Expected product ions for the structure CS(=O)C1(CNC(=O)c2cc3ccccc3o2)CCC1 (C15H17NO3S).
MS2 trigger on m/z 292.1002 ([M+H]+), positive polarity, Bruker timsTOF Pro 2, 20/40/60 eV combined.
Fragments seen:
89.0396 27 C7H5+
145.0293 100 C9H5O2+
162.0559 9 C9H8NO2+
228.1028 42 C14H14NO2+
292.1013 2 C15H18NO3S+
CCS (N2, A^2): 166.8
